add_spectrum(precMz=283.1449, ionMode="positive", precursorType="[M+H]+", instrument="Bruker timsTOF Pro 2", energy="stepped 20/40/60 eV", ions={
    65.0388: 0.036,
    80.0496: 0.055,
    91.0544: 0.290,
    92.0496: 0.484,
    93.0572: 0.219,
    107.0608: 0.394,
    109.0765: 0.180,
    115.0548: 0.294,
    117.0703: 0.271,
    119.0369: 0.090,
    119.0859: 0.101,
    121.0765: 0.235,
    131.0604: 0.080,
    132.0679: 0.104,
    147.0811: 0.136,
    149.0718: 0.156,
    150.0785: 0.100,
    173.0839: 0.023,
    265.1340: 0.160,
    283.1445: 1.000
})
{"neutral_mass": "282.1368", "formula": "C17H18N2O2", "rdbe": "10", "groups": "amide, benzene ring, pyridine", "smiles": "O=C(COc1ccc2c(c1)CCC2)NCc1ccccn1"}
